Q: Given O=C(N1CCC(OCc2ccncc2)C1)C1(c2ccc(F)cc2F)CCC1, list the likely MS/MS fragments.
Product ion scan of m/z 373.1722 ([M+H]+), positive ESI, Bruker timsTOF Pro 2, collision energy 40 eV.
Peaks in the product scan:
mass	Int.	ion
109.053	5	C6H7NO+
127.036	24	C7H5F2+
139.036	38	C8H5F2+
153.052	7	C9H7F2+
167.068	100	C10H9F2+
179.119	5
345.142	7	C19H19F2N2O2+
Ion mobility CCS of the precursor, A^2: 183.9
